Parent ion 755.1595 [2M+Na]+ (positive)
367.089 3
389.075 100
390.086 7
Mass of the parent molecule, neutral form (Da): 366.0850
Q: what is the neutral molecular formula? C17H16F2N2O3S
Which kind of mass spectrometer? Bruker timsTOF Pro 2
Energy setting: 20/40/60 eV combined
Collision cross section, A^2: 262.0
